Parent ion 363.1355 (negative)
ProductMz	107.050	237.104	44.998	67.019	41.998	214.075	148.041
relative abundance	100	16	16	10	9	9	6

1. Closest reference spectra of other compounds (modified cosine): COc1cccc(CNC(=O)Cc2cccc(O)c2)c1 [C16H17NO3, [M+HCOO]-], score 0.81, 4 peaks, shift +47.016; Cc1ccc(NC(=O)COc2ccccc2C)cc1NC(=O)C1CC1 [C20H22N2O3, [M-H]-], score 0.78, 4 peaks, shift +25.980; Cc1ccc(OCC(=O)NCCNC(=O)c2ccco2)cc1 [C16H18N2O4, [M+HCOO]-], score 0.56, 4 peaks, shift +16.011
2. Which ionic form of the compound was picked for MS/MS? [M-H]-
3. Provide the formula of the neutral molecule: C21H20N2O4
4. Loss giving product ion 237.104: C6H6O3
5. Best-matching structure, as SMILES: Cc1ccc(OCC(=O)Nc2ccc(NC(=O)c3ccco3)c(C)c2)cc1
6. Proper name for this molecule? N-(2-methyl-4-{[(4-methylphenoxy)acetyl]amino}phenyl)-2-furamide
7. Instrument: Orbitrap ID-X
8. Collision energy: NCE 60
